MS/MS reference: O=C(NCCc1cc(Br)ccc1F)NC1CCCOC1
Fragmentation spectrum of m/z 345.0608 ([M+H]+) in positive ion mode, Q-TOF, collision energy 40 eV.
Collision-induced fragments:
strong (>30%): 85.066 102.092 200.972
medium (5-30%): 67.055 84.081 122.054
weak (<5%): 102.047
